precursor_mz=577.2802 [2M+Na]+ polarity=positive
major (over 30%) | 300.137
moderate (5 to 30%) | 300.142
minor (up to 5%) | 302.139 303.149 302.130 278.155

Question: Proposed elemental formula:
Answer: C11H23N3O3S
Question: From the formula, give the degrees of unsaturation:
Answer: 2
Question: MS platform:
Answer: Bruker timsTOF Pro 2
Question: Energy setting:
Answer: 20 eV
Question: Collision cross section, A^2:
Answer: 237.2
